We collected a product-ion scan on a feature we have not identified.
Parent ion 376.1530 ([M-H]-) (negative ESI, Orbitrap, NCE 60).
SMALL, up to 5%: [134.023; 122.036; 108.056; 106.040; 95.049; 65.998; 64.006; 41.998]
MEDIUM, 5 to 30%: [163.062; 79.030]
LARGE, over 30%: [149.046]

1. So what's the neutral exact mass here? 377.1600
2. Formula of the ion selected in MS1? C19H18N7O2-
3. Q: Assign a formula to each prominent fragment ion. 163.062 C7H7N4O-; 149.046 C6H5N4O-; 79.030 C4H3N2-; 41.998 CNO-
4. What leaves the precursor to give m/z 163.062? C12H11N3O
5. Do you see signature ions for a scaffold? 41.998 = cyanate
6. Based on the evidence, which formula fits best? C19H19N7O2
7. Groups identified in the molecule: amide, benzene ring, pyrazole, pyrimidine
8. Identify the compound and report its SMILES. Cc1cc(NC(=O)Cn2cnc3c(cnn3C)c2=O)n(Cc2ccccc2)n1
